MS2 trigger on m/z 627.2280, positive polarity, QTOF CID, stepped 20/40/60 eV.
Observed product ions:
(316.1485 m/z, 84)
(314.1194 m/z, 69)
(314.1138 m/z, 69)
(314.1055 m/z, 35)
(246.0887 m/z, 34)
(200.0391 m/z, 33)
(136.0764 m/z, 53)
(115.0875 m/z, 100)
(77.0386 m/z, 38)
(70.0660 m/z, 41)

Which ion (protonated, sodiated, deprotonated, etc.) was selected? [2M+H]+. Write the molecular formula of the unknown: C13H19N3O4S. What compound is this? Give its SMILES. N1(S(=O)(=O)NC2CCC(=O)NC2)CCCC1c1ccco1.
